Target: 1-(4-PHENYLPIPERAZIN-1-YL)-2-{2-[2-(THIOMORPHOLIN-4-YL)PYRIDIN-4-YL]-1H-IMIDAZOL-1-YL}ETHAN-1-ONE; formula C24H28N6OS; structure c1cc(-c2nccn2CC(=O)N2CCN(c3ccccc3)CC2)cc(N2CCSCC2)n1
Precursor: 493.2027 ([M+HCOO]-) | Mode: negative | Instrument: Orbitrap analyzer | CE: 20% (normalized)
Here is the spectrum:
(44.998 100); (199.098 7); (447.196 14)
